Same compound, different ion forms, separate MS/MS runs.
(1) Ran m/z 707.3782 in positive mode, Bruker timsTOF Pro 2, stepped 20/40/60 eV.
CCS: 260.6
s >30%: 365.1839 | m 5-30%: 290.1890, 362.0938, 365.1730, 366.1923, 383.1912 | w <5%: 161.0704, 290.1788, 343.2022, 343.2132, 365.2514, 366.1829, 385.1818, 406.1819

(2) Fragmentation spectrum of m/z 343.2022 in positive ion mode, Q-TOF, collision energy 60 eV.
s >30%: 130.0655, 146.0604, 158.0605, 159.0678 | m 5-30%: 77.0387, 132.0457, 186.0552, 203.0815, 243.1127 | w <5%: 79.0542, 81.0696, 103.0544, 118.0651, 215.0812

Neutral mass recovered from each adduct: 342.1945 from 707.3782 as [2M+Na]+; 342.1949 from 343.2022 as [M+H]+.
1. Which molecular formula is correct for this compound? C20H26N2O3
2. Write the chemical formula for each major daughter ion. from the [M+H]+ precursor, 186.0552 C11H8NO2+, 159.0678 C10H9NO+, 158.0605 C10H8NO+, 146.0604 C9H8NO+, 130.0655 C9H8N+
3. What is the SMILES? C(=O)(Cn1ccc(=O)c2ccccc21)NCC1CCOC1C(C)(C)C
